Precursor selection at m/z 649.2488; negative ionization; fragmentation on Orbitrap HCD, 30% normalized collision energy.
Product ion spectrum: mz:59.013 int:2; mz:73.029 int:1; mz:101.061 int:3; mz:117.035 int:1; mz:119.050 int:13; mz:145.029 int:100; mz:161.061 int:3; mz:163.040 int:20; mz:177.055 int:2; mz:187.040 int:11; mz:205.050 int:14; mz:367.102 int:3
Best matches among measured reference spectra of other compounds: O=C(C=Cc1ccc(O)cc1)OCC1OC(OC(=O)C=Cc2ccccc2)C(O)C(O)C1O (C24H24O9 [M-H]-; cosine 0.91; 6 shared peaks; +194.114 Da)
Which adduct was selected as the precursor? [M-H]-
Candidate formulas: C27H42ClF2N6O6P (+0.1 ppm), C37H35F5N2O3 (-1.1 ppm), C35H35ClF4N6 (+2.0 ppm), C32H42O14 (-2.1 ppm), C24H48FN4O9PS2 (-3.6 ppm); 443 CHNOPSFCl formulas within 5 ppm
Provide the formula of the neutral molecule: C32H42O14
Determine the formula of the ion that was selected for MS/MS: C32H41O14-
What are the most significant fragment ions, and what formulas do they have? 205.050 C11H9O4-, 187.040 C11H7O3-, 163.040 C9H7O3-, 145.029 C9H5O2-, 119.050 C8H7O-
How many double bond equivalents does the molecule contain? 12
Chemical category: Prenol lipids / Terpene glycosides
Substructures: ester; phenol; alcohol; glycoside; benzene ring
Connectivity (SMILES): C1(O)C(O)C(CO)OC(OCC2=COC(OC(=O)CC(C)C)C3C2CCC3(O)COC(C)=O)C1OC(=O)C=Cc1ccc(O)cc1
